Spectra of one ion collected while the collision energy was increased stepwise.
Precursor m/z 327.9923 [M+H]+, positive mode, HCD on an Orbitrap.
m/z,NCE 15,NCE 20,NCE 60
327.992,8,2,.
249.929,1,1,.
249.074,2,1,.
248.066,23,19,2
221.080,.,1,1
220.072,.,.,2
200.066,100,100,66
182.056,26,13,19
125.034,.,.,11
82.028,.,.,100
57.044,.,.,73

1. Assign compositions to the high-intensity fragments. 248.066 C11H10N3O4+, 182.056 C7H8N3O3+, 125.034 C5H5N2O2+, 82.028 C4H4NO+
2. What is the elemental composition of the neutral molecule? C11H10BrN3O4
3. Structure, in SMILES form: Cn1c(NC(=O)c2ccc(Br)o2)cc(=O)n(C)c1=O
